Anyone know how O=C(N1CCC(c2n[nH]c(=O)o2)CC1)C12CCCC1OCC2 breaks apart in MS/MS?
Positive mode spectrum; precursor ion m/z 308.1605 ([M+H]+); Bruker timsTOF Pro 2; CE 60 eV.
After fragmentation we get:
[77.0393] 82
[82.0546] 13
[83.0619] 17
[83.0870] 10
[84.0812] 19
[91.0554] 100
[93.0699] 23
[96.0438] 9
[97.0405] 11
[97.0760] 15
[99.0562] 13
[108.0685] 14
[110.0472] 9
[112.0765] 9
[125.0714] 37
[153.0666] 10
[176.1084] 6
[191.1177] 13
[206.0901] 7
CCS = 169.5
